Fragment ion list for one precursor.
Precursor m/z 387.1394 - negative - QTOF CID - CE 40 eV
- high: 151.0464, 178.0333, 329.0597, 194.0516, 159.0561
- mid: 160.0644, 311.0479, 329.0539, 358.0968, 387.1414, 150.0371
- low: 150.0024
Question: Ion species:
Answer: [M-H]-
Question: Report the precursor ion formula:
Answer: C20H23N2O4S-
Question: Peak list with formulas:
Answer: 329.0597 C16H13N2O4S-, 178.0333 C9H8NOS-, 151.0464 C8H9NS-, 150.0371 C8H8NS-, 150.0024 C7H4NOS-
Question: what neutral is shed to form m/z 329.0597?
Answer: C4H10
Question: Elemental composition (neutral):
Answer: C20H24N2O4S
Question: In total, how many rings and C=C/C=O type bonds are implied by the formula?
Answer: 10
Question: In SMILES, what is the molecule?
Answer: CCOc1ccc(C(=O)Nc2sc3c(c2C(N)=O)CCCC3)cc1OCC
